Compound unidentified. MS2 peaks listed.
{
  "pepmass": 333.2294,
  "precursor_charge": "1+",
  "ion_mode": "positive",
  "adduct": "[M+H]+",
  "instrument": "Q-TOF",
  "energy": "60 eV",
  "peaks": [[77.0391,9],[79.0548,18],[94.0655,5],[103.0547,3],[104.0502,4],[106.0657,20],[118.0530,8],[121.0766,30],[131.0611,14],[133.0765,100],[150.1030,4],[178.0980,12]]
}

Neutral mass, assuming [M+H]+: 333.2294 - 1.0073 = 332.2221 Da.
Mass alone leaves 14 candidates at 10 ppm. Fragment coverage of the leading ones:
C18H28N4O2 +2.7 ppm, 100%
C11H25FN10O +7.3 ppm, 42%
C13H26F2N8 -8.2 ppm, 42%
C23H28N2 -9.4 ppm, 93%
Annotation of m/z 178.0980 as C9H12N3O+ requires C18H28N4O2; C23H28N2 cannot supply it.
The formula C18H28N4O2 best accounts for the observed fragments, at +2.7 ppm and RDBE 7.
Annotated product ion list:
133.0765 C8H9N2+, loss of C10H20N2O2
131.0611 C8H7N2+, loss of C10H22N2O2
121.0766 C7H9N2+, loss of C11H20N2O2
106.0657 C7H8N+, loss of C11H21N3O2
79.0548 C6H7+, loss of C12H22N4O2
Possible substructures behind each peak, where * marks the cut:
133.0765 *Cn1cc2c(n1)C(*)CCC2
131.0611 *Cn1cc2c(n1)C(*)CCC2
121.0766 *C1CCCc2cn(*)nc21
The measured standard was N-[2-(carbamoylmethyl)-4,5,6,7-tetrahydro-2H-indazol-7-yl]-1-(2-methylpropyl)cyclobutane-1-carboxamide (C18H28N4O2), SMILES CC(C)CC1(C(=O)NC2CCCc3cn(CC(N)=O)nc32)CCC1.
